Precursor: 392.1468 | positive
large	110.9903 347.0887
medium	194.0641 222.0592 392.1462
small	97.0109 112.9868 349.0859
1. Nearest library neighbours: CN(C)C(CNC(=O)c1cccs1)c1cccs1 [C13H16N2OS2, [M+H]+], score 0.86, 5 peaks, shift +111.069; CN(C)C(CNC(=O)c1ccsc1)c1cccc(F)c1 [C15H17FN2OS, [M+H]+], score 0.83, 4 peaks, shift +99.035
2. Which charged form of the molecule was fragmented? [M+H]+
3. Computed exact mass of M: 391.1388
4. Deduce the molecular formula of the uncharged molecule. C19H25N3O2S2
5. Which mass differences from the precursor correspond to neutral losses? C2H7N (dimethylamine or ethylamine) to 347.0887
6. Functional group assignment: amide; tertiary amine; piperidine; thiophene
7. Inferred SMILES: CN(C)C(CNC(=O)C1CCCN(C(=O)c2cccs2)C1)c1cccs1
8. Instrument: Bruker timsTOF Pro 2
9. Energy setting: stepped 20/40/60 eV
10. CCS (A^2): 183.8
